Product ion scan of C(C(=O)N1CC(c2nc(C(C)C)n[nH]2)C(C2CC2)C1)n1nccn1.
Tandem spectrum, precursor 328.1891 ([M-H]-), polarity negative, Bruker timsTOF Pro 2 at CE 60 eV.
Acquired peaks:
MZ = 109.064 120.057 123.081 136.089 148.089 149.085 149.096 160.087 174.104 176.120 203.131 219.160
rel_int = 2 3 5 6 3 2 2 42 17 100 17 18
